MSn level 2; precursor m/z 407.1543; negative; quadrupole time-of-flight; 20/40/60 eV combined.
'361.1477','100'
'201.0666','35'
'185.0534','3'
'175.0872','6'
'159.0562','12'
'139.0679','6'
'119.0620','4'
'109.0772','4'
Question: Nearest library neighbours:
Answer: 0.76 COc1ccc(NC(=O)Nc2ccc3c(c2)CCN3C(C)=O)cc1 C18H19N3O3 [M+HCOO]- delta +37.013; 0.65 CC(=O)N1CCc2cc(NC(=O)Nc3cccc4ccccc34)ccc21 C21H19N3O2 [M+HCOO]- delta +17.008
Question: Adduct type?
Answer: [M+HCOO]-
Question: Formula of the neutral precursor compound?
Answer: C18H20F2N4O2
Question: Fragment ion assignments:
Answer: 361.1477 C18H19F2N4O2-; 201.0666 C11H9N2O2-; 175.0872 C10H11N2O-; 159.0562 C9H7N2O-; 139.0679 C7H8FN2-
Question: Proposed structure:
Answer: Cc1nn(C(F)F)c(C)c1CC(=O)Nc1ccc2c(c1)CCCC(=O)N2
